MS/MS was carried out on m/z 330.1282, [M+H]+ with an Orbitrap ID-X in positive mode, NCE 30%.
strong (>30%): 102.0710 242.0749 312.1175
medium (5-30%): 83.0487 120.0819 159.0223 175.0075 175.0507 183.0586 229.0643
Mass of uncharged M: 329.1209. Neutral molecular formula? C14H20FN3O3S. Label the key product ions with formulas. 312.1175 C14H19FN3O2S+; 183.0586 C8H11N2OS+; 120.0819 C5H11FNO+; 102.0710 C5H9FN+; 83.0487 C5H7O+. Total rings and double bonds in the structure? 6. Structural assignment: CC(C)C(=O)Nc1nc(CC(=O)N2CC(F)CC2CO)cs1.
